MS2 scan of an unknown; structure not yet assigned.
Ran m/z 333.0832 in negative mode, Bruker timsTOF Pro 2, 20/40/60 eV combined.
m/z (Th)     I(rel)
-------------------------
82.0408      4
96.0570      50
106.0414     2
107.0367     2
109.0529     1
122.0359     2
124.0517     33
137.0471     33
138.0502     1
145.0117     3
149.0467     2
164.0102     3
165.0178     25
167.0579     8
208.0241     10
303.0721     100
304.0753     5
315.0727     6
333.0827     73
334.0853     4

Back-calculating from [M-H]-, 333.0832 + 1.0073 yields a neutral mass of 334.0905 Da.
89 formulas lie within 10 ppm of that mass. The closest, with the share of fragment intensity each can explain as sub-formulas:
C9H15ClN8O4 0.0 ppm, 96%
C7H17ClF2N8OS +0.6 ppm, 83%
C9H14F4N4O5 +1.3 ppm, 79%
C15H15FN4O2S +1.5 ppm, 96%
While C15H15FN4O2S and C9H15ClN8O4 explain an equal share of the peaks, the assignment goes to C15H15FN4O2S (+1.5 ppm, RDBE 10).
Identify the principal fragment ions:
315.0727 C15H12FN4OS-, loss of water (H2O)
303.0721 C14H12FN4OS-, loss of formaldehyde (CH2O)
208.0241 C10H7FNOS-, loss of C5H7N3O
167.0579 C6H7N4O2-, loss of C9H7FS
165.0178 C9H6FS-, loss of C6H8N4O2
137.0471 C5H5N4O-, loss of C10H9FOS
124.0517 C5H6N3O-, loss of C10H8FNOS
96.0570 C4H6N3-, loss of C11H8FNO2S
82.0408 C3H4N3-, loss of C12H10FNO2S
The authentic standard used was 4-fluoro-N-[(1S)-2-hydroxy-1-(5-methyl-1H-1,2,4-triazol-3-yl)ethyl]-3-methyl-1-benzothiophene-2-carboxamide, C15H15FN4O2S, SMILES Cc1nc(C(CO)NC(=O)c2sc3cccc(F)c3c2C)n[nH]1.
